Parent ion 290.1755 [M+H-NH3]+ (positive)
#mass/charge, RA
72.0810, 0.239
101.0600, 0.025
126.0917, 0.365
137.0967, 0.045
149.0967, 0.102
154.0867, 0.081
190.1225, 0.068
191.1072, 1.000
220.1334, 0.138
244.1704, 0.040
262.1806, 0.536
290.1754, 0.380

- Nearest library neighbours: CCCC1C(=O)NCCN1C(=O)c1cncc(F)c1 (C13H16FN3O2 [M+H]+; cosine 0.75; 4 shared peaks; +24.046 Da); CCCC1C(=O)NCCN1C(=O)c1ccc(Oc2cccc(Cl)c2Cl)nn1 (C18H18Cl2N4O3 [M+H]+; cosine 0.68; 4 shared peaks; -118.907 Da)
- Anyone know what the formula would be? C17H26N2O3
- Label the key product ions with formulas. 262.1806 C16H24NO2+; 191.1072 C12H15O2+; 126.0917 C7H12NO+
- Notes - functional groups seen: amide, benzene ring
- Structure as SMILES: Cc1cc(C)c(C)c(OCCC(=O)NCC(C)(C)C(N)=O)c1
- Which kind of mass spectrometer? Bruker timsTOF Pro 2
- CE: 20 eV
- CCS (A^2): 174.0
